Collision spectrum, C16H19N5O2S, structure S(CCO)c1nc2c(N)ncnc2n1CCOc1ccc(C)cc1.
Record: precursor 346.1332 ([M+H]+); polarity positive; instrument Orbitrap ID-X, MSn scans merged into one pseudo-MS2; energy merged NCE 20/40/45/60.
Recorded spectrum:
59.990 (27), 84.985 (32), 91.054 (32), 107.085 (27), 108.043 (30), 135.080 (33), 139.007 (53), 150.012 (30), 166.018 (78), 167.026 (56), 167.039 (27), 168.034 (114), 177.023 (44), 178.073 (30), 180.034 (41), 194.050 (943), 206.104 (25), 212.060 (111), 302.107 (40), 346.133 (999)
